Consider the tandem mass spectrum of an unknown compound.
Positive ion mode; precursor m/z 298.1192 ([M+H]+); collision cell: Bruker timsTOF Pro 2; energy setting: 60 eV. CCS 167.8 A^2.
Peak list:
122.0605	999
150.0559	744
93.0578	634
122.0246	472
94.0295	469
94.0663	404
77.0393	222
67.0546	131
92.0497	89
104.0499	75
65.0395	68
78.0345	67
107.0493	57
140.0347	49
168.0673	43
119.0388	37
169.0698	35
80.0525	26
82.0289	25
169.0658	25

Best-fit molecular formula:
C16H15N3O3
Detected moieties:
methoxy, benzene ring
Q: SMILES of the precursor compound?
COc1ccccc1-c1noc(-c2coc(C3CCC3)n2)n1
Name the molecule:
5-(2-cyclobutyl-1,3-oxazol-4-yl)-3-(2-methoxyphenyl)-1,2,4-oxadiazole
